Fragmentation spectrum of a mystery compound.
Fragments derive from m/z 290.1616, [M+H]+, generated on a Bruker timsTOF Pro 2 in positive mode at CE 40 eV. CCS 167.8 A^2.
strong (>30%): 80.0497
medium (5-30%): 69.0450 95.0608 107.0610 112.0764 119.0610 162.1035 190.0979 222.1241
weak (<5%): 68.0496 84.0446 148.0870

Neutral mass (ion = [M+H]+): 290.1616 - 1.0073 = 289.1543 Da.
At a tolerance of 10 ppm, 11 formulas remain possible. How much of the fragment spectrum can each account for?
C14H19N5O2 +1.6 ppm, 100%
C11H20FN5O3 -2.4 ppm, 76%
C12H24N3O3P -4.2 ppm, 76%
C9H20ClN9 +4.5 ppm, 76%
C13H24ClN3O2 -4.8 ppm, 73%
The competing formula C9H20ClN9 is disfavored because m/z 112.0764, explained by C14H19N5O2 as C6H10NO+, is not a subformula ion of it.
The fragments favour C14H19N5O2 (+1.6 ppm; RDBE 8).
Proposed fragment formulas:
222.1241 C11H16N3O2+, loss of C3H4N2
190.0979 C10H12N3O+, loss of C4H8N2O
162.1035 C9H12N3+, loss of C5H8N2O2
119.0610 C7H7N2+, loss of C7H13N3O2
112.0764 C6H10NO+, loss of C8H10N4O
107.0610 C6H7N2+, loss of C8H13N3O2
95.0608 C5H7N2+, loss of C9H13N3O2
80.0497 C5H6N+, loss of C9H14N4O2
69.0450 C3H5N2+, loss of C11H15N3O2
Pieces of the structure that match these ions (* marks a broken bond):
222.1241 *C1CC(OC)CN1Cc1nc(C2CC2)no1
190.0979 *C1CC(*)N(Cc2nc(C3CC3)no2)C1
112.0764 *CN1CC(OC)CC1*
95.0608 *CC(*)c1ncc[nH]1
Note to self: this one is COC1CC(c2ncc[nH]2)N(Cc2nc(C3CC3)no2)C1, C14H19N5O2.
